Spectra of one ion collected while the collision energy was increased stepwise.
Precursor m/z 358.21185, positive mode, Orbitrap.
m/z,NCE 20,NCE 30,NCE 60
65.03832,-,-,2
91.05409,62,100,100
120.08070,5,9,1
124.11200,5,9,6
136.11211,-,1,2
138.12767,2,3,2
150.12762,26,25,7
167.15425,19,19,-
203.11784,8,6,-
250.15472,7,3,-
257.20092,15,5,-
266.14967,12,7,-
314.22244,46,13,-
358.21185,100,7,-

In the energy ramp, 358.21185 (C20H28N3O3+) starts as the base peak and 91.05409 (C7H7+) ends as it.
Which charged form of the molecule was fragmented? [M+H]+. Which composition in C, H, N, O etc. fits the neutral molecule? C20H27N3O3. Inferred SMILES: O=C(NCC(=O)N1CC(N2CC3CCCC3C2)C1)OCc1ccccc1.
